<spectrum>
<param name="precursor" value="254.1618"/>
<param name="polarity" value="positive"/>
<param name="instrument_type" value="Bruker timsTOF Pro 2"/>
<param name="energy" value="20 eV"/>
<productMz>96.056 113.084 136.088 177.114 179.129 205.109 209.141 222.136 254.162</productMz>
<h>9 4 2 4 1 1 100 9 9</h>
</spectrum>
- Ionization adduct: [M+H]+
- Provide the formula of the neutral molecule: C11H19N5O2
- What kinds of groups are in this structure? amide, methoxy, tertiary amine, pyrrolidine
- Enter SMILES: COCC1(C(N)=O)CCCN1Cc1cnn(C)n1
